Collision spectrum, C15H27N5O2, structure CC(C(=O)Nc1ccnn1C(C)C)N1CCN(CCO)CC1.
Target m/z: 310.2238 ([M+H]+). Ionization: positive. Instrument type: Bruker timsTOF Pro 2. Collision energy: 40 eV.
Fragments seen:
Mass | I | annotation
70.0653 | 2 | C4H8N+
84.0814 | 40 | C5H10N+
88.0763 | 2 | C4H10NO+
97.0770 | 5 | C5H9N2+
100.0763 | 53 | C5H10NO+
111.0923 | 3 | C6H11N2+
112.1004 | 18 | C6H12N2+
128.0957 | 18 | 
142.1102 | 2 | 
157.1345 | 100 | C8H17N2O+
